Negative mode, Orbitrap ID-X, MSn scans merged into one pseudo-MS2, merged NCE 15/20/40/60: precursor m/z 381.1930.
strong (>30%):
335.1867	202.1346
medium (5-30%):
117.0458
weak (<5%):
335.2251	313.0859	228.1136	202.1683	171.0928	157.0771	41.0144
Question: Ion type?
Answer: [M+HCOO]-
Question: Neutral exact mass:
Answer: 336.1950
Question: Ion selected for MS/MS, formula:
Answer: C21H25N4O3-
Question: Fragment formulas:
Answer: 335.1867 C20H23N4O-, 202.1346 C12H16N3-, 117.0458 C7H5N2-
Question: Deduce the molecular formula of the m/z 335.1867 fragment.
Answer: C20H23N4O-
Question: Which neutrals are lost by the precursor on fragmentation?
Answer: CH2O2 (formic acid from the adduct) to 335.1867
Question: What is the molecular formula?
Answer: C20H24N4O
Question: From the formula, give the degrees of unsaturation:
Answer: 11
Question: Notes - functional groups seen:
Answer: urea; benzene ring; imidazole
Question: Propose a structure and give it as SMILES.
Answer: c12ccccc1[nH]c(C(NC(=O)NCc1ccccc1)C(C)CC)n2
